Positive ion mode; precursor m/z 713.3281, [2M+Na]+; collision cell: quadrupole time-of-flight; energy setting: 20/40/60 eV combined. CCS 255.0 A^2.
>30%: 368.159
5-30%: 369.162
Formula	C18H23N3O4
Fragments	368.159 C18H23N3NaO4+
